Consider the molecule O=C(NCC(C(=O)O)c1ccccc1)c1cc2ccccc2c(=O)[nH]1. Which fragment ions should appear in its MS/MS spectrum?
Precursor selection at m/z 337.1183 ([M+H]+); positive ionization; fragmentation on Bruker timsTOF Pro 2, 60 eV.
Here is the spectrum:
High, 30-100%: 89.039 [C7H5+]; 103.054 [C8H7+]; 144.045 [C9H6NO+]. Mid, 5-30%: 77.039 [C6H5+]; 117.034 [C8H5O+]. Low, 0-5%: 162.055 [C9H8NO2+].
